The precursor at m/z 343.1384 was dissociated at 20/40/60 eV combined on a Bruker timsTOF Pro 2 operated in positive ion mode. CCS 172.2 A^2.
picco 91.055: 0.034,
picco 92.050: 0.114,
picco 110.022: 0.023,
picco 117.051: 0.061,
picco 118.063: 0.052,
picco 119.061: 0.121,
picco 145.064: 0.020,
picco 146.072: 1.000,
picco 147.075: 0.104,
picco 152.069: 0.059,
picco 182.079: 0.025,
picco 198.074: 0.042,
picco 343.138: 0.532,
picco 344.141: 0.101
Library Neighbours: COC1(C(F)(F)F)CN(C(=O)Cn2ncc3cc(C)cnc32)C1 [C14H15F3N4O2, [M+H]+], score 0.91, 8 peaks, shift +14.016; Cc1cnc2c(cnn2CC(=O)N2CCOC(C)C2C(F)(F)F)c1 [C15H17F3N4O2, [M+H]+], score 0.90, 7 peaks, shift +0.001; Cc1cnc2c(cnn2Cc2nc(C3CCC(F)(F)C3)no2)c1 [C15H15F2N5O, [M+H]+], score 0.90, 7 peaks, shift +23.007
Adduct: [M+H]+
Formula: C15H17F3N4O2
Rdbe: 8
Smiles: FC(F)(F)CN(C(=O)Cn1ncc2cc(C)cnc21)C1CCOC1
